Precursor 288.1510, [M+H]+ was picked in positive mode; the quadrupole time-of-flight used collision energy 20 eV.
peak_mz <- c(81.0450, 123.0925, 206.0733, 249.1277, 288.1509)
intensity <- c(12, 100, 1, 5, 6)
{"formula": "C16H18FN3O", "smiles": "C#CCOc1cc(F)ccc1NCc1nccn1C(C)C"}
